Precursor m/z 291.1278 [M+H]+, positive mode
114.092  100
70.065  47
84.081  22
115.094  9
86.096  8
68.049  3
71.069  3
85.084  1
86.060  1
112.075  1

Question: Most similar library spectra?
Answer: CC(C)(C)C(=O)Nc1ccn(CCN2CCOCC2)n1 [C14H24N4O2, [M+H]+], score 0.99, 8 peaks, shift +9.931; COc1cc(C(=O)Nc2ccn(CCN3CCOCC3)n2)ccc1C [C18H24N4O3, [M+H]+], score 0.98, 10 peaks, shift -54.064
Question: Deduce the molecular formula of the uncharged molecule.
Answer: C14H18N4OS
Question: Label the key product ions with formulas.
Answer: 114.092 C6H12NO+, 84.081 C5H10N+, 70.065 C4H8N+
Question: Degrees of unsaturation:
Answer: 8
Question: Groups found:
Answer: tertiary amine; thioether; benzene ring; morpholine
Question: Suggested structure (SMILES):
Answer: c1ccc(-n2cnc(SCCN3CCOCC3)n2)cc1
Question: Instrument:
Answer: Bruker timsTOF Pro 2
Question: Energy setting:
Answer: 60 eV
Question: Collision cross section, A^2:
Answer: 164.1
